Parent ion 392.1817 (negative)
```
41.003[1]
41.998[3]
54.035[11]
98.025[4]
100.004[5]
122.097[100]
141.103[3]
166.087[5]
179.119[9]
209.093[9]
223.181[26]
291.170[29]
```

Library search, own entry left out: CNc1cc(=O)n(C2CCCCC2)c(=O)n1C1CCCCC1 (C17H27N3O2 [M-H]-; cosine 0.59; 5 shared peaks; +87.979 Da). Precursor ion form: [M-H]-. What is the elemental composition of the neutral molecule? C19H27N3O6. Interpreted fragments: 291.170 C16H23N2O3-, 223.181 C13H23N2O-, 209.093 C10H13N2O3-, 122.097 C8H12N-, 54.035 C3H4N-. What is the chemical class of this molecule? Amino acids, peptides, and analogues. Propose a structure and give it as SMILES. O=C(O)CNC(=O)C1C(=O)N(C2CCCCC2)C(=O)N(C2CCCCC2)C1=O. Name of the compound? Daprodustat. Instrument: Orbitrap ID-X. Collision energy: NCE 60%.
